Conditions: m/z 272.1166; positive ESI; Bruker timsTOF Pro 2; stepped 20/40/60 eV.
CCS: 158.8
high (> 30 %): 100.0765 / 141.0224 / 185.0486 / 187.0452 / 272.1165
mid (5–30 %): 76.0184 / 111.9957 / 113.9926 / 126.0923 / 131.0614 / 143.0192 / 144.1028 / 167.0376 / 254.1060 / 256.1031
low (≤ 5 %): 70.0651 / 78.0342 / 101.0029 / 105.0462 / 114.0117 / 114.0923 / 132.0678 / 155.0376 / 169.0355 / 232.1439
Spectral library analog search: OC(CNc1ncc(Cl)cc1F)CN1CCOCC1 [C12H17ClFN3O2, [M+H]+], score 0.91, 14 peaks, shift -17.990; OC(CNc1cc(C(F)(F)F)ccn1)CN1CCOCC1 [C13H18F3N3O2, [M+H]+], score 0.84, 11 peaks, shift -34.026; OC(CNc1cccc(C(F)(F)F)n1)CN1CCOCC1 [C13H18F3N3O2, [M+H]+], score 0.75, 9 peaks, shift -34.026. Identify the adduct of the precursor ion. [M+H]+. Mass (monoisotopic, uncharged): 271.1088. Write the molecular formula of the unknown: C12H18ClN3O2. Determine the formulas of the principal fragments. 185.0486 C8H10ClN2O+; 141.0224 C6H6ClN2+; 100.0765 C5H10NO+. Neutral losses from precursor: C4H9NO (morpholine) to 185.0486. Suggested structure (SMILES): OC(CNc1ccc(Cl)cn1)CN1CCOCC1.
